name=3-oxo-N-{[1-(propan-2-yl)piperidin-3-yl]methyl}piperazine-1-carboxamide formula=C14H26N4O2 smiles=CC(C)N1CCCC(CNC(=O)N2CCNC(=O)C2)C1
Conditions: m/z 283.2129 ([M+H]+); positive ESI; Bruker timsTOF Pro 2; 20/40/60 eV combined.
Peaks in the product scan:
mz|int
96.082|12
98.097|8
99.056|10
140.144|2
141.103|34
183.150|62
283.214|100
Collision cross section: 164.1
